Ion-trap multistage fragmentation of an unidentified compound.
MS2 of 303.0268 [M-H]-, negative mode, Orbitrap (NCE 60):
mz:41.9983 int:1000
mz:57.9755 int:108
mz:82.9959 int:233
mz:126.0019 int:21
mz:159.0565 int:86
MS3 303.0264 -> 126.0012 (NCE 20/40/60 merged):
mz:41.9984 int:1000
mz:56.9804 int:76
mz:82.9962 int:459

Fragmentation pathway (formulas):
C14H11N2O2S2- -(C9H7NOS)-> C5H4NOS-
- Neutral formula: C14H12N2O2S2
- Translate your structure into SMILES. c1cc(NC(=S)NC(=O)c2cccs2)cc(C(C)=O)c1
